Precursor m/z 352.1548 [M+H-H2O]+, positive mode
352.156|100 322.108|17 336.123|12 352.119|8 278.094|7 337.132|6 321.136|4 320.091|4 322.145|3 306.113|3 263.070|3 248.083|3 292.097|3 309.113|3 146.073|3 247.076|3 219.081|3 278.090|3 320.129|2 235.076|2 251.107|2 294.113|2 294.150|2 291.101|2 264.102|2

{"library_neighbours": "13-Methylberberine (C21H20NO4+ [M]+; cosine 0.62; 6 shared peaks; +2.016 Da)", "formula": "C21H23NO5", "fragments": "337.132 C20H19NO4+; 336.123 C20H18NO4+; 322.145 C20H20NO3+; 322.108 C19H16NO4+; 321.136 C20H19NO3+; 306.113 C19H16NO3+; 278.094 C18H14O3+; 263.070 C17H11O3+", "neutral_losses": "CH3 (a methyl radical) to 337.132; CH2O (formaldehyde) to 322.145", "class": "Organoheterocyclic compounds > Benzazepines", "name": "Fumaritridine", "smiles": "COc1cc2c(cc1O)C1(OC)Cc3ccc4c(c3C1N(C)CC2)OCO4", "reported_from": "Fumaria rostellata", "instrument": "Orbitrap ID-X", "collision_energy": "stepped or merged NCE 20/45/60"}
